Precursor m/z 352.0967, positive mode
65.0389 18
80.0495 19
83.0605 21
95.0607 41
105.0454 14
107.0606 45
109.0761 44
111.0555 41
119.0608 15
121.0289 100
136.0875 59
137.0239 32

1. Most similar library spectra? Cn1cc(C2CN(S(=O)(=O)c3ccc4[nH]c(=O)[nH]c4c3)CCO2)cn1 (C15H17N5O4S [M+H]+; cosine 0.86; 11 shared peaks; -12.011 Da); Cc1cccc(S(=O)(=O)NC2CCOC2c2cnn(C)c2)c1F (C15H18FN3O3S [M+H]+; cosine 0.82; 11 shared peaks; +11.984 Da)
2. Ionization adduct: [M+H]+
3. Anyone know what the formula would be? C15H17N3O5S
4. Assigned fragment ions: 136.0875 C7H10N3+; 121.0289 C7H5O2+; 107.0606 C6H7N2+
5. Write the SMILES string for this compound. Cn1cc(C2CN(S(=O)(=O)c3ccc4c(c3)OCO4)CCO2)cn1
6. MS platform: Bruker timsTOF Pro 2
7. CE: 60 eV
8. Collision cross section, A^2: 180.4
